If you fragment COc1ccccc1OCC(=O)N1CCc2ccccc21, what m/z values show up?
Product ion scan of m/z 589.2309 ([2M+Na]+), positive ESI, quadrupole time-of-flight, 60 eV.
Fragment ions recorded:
strong (>30%): 306.111
medium (5-30%): 146.035 141.055
weak (<5%): 159.041 140.049
CCS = 231.8
